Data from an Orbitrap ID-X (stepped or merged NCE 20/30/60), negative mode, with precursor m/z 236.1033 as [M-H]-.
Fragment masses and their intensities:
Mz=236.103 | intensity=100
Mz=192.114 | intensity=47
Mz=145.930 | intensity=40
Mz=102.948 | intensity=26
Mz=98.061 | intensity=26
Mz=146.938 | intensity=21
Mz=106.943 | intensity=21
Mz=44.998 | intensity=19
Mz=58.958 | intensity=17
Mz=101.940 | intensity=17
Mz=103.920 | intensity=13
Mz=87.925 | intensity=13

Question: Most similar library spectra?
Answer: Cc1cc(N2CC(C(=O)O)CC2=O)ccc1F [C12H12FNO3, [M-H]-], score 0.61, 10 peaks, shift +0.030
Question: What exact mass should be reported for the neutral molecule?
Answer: 237.1113
Question: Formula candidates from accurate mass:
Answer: C6H16ClN7O (+0.4 ppm), C11H15N3O3 (-3.2 ppm), C11H18ClF2N (+4.2 ppm); 4 CHNOPSFCl formulas within 5 ppm
Question: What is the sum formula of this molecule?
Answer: C11H15N3O3
Question: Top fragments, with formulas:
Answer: 192.114 C10H14N3O-; 98.061 C5H8NO-; 44.998 CHO2-
Question: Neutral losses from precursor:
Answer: CO2 (carbon dioxide) to 192.114
Question: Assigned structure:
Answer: N1(C)C(=O)CCC(C(=O)O)C1c1cnn(C)c1
Question: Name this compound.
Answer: 1-methyl-2-(1-methyl-1H-pyrazol-4-yl)-6-oxopiperidine-3-carboxylic acid
